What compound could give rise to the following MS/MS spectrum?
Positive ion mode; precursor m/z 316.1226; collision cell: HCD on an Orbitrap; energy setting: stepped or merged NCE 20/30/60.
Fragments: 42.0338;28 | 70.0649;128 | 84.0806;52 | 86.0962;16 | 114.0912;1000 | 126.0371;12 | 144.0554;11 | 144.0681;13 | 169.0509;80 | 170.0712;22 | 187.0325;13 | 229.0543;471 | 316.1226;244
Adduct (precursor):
[M+H]+
Give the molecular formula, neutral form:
C15H17N5OS
Structure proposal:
c1ccc2c(c1)[nH]c1nc(SCCN3CCOCC3)nnc12
